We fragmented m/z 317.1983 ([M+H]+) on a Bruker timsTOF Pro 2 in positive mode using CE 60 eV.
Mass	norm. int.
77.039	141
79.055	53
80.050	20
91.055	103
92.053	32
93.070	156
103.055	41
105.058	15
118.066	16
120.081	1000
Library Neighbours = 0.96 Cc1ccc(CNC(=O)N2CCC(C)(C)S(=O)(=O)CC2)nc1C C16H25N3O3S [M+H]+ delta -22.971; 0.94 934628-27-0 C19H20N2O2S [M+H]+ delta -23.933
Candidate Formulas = C12H27F3N4S (+0.5 ppm), C10H24N10S (+1.3 ppm), C17H24N4O2 (+3.5 ppm), C14H28ClF3N2 (+5.4 ppm), C12H22F2N8 (-8.0 ppm); 19 CHNOPSFCl formulas within 10 ppm
Formula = C17H24N4O2
Fragments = 120.081 C8H10N+; 103.055 C8H7+; 93.070 C7H9+; 91.055 C7H7+; 79.055 C6H7+; 77.039 C6H5+
Smiles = Cc1ccc(CNC(=O)NCC2CC(=O)N(C3CC3)C2)nc1C
Name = 3-[(1-cyclopropyl-5-oxopyrrolidin-3-yl)methyl]-1-[(5,6-dimethylpyridin-2-yl)methyl]urea
